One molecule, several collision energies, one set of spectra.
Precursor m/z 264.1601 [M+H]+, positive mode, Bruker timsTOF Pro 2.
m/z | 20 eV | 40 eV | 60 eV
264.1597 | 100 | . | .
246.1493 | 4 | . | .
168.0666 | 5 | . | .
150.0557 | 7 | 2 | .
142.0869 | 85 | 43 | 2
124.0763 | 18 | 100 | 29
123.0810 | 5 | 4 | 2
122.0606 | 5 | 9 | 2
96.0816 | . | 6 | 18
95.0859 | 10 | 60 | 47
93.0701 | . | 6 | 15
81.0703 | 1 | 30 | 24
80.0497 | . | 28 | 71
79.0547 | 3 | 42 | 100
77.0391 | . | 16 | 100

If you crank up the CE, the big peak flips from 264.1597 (C15H22NO3+) to 79.0547 (C6H7+).
{"formula": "C15H21NO3", "smiles": "O=C(O)C1CC2CCC1N2C(=O)CC1=CCCCC1"}
